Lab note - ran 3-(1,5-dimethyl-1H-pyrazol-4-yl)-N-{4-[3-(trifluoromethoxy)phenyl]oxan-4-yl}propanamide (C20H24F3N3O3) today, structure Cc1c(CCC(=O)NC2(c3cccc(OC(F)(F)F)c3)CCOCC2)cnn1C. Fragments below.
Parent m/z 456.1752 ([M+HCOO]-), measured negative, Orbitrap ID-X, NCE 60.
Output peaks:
44.9977 -> 1.00; 84.9902 -> 0.39; 145.0654 -> 0.06; 148.0875 -> 0.03.
